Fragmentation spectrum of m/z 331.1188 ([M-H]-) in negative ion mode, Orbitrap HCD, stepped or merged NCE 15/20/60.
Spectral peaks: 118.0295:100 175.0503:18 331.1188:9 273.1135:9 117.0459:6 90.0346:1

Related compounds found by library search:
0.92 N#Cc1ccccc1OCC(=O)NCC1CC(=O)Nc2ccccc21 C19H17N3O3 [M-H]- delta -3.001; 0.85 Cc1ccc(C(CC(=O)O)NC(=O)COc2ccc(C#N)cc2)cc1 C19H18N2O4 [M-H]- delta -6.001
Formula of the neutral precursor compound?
C19H16N4O2
Annotate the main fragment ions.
273.1135 C17H13N4-; 175.0503 C9H7N2O2-; 118.0295 C7H4NO-
Structure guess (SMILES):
Cn1cc(C=NNC(=O)COc2ccccc2C#N)c2ccccc21
